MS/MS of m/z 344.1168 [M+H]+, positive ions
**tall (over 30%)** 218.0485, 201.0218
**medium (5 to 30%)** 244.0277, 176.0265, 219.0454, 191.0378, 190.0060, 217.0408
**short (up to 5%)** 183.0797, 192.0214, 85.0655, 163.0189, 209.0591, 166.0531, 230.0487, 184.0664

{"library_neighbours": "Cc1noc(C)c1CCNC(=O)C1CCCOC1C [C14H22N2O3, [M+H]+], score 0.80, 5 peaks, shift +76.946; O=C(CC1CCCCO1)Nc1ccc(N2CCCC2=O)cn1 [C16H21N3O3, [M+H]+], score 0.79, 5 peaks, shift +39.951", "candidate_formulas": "C18H18ClN3O2 (+2.2 ppm), C11H21NO11 (-5.6 ppm), C11H23ClFN5S2 (+8.1 ppm); 68 CHNOPSFCl formulas within 10 ppm", "formula": "C18H18ClN3O2", "smiles": "COCC1(Cc2nc(Cc3ccc(Cl)c4cccnc34)no2)CC1", "name": "5-chloro-8-[(5-{[1-(methoxymethyl)cyclopropyl]methyl}-1,2,4-oxadiazol-3-yl)methyl]quinoline", "instrument": "Bruker timsTOF Pro 2", "collision_energy": "40 eV", "ccs": "173.8"}
